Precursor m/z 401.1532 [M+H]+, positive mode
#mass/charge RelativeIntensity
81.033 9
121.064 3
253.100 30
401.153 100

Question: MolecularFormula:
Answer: C21H24N2O4S
Question: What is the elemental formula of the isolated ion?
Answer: C21H25N2O4S+
Question: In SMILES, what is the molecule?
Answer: COc1cccc(CC(=O)N2CC3CC2CC3NS(=O)(=O)c2ccccc2)c1
Question: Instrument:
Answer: Orbitrap ID-X
Question: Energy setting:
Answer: 20% (normalized)
